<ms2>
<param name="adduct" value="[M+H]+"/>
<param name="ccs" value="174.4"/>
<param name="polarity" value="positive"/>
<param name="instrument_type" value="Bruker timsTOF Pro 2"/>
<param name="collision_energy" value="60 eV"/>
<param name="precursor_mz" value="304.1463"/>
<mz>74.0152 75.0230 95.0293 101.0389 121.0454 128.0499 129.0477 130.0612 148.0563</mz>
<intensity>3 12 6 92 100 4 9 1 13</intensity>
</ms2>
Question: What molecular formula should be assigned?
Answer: C16H18FN3O2
Question: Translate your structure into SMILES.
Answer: CC(=O)N1CCN(Cc2coc(-c3cccc(F)c3)n2)CC1
Question: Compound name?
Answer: 1-(4-{[2-(3-fluorophenyl)-1,3-oxazol-4-yl]methyl}piperazin-1-yl)ethan-1-one
